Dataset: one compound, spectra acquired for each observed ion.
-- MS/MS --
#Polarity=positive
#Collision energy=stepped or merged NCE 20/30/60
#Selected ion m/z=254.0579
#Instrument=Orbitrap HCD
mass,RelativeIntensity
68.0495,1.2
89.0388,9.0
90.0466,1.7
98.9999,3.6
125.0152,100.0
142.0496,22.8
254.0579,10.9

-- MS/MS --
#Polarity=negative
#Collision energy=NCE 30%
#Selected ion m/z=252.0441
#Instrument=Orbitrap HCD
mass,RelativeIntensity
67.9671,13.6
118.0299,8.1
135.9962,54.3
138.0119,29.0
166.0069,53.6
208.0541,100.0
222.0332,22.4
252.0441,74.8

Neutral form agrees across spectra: 253.0506 from 254.0579 as [M+H]+; 253.0514 from 252.0441 as [M-H]-.
Formula	C12H12ClNO3
Fragments	from the [M+H]+ precursor, 142.0496 C6H8NO3+, 125.0152 C7H6Cl+, 89.0388 C7H5+
Smiles	O=C(O)C1CC(=O)N(Cc2ccc(Cl)cc2)C1
